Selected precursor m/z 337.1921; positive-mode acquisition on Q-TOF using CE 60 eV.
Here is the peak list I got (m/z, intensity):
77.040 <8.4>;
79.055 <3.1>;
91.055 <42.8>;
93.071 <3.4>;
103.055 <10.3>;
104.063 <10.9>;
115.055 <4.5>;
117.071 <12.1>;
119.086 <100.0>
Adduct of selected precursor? [M+H]+. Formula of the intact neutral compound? C21H24N2O2. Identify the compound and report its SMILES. Cc1cccc(C)c1CN(C)C(=O)c1cccc(NC(=O)C2CC2)c1.
